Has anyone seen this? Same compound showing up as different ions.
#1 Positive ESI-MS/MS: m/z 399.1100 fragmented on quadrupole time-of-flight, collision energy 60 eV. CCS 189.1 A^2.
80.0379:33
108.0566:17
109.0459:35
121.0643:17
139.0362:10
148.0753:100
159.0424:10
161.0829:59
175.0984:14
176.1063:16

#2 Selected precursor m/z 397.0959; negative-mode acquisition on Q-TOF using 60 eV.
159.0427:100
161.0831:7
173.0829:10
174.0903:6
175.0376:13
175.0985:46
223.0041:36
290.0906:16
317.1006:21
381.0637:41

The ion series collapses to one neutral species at 398.1027 from 399.1100 as [M+H]+, 398.1032 from 397.0959 as [M-H]-.
formula	C17H17F3N4O2S
fragments	from the [M+H]+ precursor, 175.0984 C9H11N4+; 159.0424 C8H6F3+
smiles	n12cc(NS(=O)(=O)c3ccc(CC(F)(F)F)cc3)ccc1nnc2C(C)C
